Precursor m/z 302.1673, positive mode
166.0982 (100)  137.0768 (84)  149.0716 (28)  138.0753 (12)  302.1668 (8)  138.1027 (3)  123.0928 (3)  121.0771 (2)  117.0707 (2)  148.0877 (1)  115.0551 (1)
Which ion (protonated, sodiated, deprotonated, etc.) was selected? [M+H]+
Anyone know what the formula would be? C17H20FN3O
Which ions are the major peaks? 166.0982 C8H12N3O+; 149.0716 C8H9N2O+; 137.0768 C9H10F+
Any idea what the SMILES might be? Cc1ccc(C(C)NC(=O)c2cn(C)nc2C2CC2)cc1F
Which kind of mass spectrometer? Bruker timsTOF Pro 2
Which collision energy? 20 eV
CCS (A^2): 172.2
